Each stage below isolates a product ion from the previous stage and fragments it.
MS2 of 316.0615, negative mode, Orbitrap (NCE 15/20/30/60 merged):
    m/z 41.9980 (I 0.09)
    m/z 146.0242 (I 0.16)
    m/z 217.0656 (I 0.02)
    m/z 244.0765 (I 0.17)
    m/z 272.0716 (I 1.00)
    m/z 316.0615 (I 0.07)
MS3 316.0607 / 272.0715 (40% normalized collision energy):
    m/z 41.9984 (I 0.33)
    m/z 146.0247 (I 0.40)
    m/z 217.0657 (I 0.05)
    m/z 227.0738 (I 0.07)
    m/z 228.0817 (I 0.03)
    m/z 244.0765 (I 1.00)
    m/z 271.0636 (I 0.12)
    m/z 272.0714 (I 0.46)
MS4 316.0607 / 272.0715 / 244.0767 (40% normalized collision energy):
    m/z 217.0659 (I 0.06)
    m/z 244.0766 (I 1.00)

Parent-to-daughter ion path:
C19H10NO4-, minus CO2 gives C18H10NO2-, minus CO gives C17H10NO-
1. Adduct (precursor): [M-H]-
2. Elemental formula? C19H11NO4
3. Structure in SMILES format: O=C(O)c1cc2ccccc2cc1N1C(=O)c2ccccc2C1=O
4. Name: 3-(1,3-dioxo-1,3-dihydro-2H-isoindol-2-yl)-2-naphthoic acid
